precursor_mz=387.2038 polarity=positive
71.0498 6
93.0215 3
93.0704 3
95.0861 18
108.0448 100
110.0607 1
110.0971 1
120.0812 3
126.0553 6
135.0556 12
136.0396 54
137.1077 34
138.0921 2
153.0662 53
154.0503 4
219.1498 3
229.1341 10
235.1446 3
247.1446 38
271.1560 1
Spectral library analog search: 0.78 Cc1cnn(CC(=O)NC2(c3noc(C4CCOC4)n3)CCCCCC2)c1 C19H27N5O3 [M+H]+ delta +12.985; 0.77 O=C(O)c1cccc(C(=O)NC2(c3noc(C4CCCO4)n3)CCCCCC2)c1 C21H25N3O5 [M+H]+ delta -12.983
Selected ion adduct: [M+H]+
Formula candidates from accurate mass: C20H26N4O4 (+2.9 ppm), C22H30ClF3 (-5.9 ppm), C17H27F5N2O2 (-7.1 ppm); 76 CHNOPSFCl formulas within 10 ppm
Which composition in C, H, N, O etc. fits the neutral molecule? C20H26N4O4
What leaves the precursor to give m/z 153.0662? C13H18N2O2
Enter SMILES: COc1ccnc(C(=O)NC2(c3noc(C4CCCO4)n3)CCCCCC2)c1
Instrument: Bruker timsTOF Pro 2
Energy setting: 40 eV
CCS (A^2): 195.9
